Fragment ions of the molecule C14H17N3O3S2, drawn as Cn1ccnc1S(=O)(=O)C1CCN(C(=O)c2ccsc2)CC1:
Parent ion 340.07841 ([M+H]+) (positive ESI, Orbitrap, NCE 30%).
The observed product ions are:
83.06019 (193) (C4H7N2+) | 95.06019 (549) | 110.98972 (999) (C5H3OS+) | 129.01155 (88) (C4H5N2OS+) | 140.01625 (27) (C6H6NOS+) | 147.02212 (74) (C4H7N2O2S+) | 193.04295 (21) (C9H9N2OS+) | 194.06342 (611) (C10H12NOS+) | 340.07831 (118) (C14H18N3O3S2+)
